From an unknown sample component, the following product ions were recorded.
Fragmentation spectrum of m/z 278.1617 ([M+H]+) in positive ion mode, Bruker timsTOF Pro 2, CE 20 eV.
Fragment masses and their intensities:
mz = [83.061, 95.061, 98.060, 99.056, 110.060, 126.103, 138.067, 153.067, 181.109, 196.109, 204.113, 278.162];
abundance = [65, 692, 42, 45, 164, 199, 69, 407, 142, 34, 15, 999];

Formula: C13H19N5O2
Smiles: Cc1noc(C)c1CNC(=O)N(C)Cc1cnn(C)c1
